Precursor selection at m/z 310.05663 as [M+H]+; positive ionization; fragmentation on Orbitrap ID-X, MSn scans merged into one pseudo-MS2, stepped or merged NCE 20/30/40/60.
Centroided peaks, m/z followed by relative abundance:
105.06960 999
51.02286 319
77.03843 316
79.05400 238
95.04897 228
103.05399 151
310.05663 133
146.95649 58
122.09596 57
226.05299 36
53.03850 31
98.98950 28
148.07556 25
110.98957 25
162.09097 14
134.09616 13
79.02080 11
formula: C14H15NO3S2
smiles: O=S(=O)(CC(=O)NCCc1ccccc1)c1cccs1
